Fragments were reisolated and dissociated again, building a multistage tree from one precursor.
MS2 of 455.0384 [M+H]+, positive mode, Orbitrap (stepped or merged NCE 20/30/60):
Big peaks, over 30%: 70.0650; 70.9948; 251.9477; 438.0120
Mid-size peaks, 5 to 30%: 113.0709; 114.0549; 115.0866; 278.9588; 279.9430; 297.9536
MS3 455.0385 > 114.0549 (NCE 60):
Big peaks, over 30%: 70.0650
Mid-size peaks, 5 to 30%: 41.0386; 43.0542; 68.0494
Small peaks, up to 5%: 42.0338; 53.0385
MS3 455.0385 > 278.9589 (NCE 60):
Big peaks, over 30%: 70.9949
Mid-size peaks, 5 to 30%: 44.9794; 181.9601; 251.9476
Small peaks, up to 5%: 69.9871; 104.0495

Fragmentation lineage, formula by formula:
C17H20BrN4O4S+ -(C12H12BrN3O2S)-> C5H8NO2+
C17H20BrN4O4S+ -(C6H12N2O4)-> C11H8BrN2S+
Give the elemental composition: C17H19BrN4O4S. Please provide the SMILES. c1c(Br)cccc1-c1nc(CC(=O)NC(CCCNC(N)=O)C(=O)O)cs1.
